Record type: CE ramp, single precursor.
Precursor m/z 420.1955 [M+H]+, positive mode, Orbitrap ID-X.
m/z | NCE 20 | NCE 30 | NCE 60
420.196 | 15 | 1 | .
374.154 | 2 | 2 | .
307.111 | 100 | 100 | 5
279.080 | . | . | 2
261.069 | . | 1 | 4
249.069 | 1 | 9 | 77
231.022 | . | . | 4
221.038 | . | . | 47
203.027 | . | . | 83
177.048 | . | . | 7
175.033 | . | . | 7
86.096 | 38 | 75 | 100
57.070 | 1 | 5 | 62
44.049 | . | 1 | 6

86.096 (C5H12N+) becomes the base peak at high energy, while 307.111 (C15H19N2O3S+) holds that role at low energy.
What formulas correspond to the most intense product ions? 307.111 C15H19N2O3S+, 249.069 C12H13N2O2S+, 221.038 C10H9N2O2S+, 203.027 C10H7N2OS+, 86.096 C5H12N+, 57.070 C4H9+. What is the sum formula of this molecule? C21H29N3O4S. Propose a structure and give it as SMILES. c1(C(=O)OCC)sc2nc3c(cc2c1NC(=O)CNCC(C)C)COC(C)(C)C3.
